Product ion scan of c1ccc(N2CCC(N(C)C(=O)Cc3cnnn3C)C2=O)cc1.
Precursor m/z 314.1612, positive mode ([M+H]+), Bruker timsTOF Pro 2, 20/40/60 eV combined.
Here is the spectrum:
314.161/193 = C16H20N5O2+
286.155/1000
203.119/21 = C12H15N2O+
191.119/158 = C11H15N2O+
160.077/26 = C10H10NO+
127.088/35 = C6H11N2O+
125.072/26 = C6H9N2O+
124.051/301 = C5H6N3O+
106.066/144 = C7H8N+
96.045/235 = C5H6NO+
82.029/22 = C4H4NO+
77.039/20 = C6H5+
Collision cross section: 176.9
